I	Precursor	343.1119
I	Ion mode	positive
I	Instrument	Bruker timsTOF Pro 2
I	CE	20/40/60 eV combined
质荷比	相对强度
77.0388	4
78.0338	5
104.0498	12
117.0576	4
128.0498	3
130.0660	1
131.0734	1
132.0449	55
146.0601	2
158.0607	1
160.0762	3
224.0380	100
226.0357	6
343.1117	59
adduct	[M+H]+
neutral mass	342.1038
formula	C18H18N2O3S
diagnostic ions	77.0388 = phenyl
rdbe	11
smiles	O=C(c1ccc(N2CCCS2(=O)=O)cc1)N1CCc2ccccc21
